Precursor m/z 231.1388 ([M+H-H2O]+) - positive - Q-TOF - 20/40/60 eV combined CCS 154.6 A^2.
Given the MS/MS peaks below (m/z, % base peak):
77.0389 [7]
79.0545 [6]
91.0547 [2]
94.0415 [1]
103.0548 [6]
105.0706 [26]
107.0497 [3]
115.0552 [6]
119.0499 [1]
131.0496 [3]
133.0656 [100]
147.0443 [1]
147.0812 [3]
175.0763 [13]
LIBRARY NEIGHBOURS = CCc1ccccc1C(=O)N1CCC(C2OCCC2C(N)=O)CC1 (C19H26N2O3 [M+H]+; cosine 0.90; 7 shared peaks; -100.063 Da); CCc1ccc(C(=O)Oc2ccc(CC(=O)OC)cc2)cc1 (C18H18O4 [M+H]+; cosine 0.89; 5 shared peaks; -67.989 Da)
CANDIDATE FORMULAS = C8H20N6OS (+0.6 ppm), C12H21FO4 (-1.2 ppm), C15H20O3 (+3.4 ppm), C13H17FN4 (-6.6 ppm), C10H21ClN4O (+6.8 ppm); 8 CHNOPSFCl formulas within 10 ppm
FORMULA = C15H20O3
PRECURSOR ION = C15H19O2+
FRAGMENTS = 175.0763 C11H11O2+, 133.0656 C9H9O+, 115.0552 C9H7+, 107.0497 C7H7O+, 105.0706 C8H9+, 103.0548 C8H7+, 79.0545 C6H7+, 77.0389 C6H5+
SMILES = CC(C)COc1ccc(C2(C(=O)O)CCC2)cc1
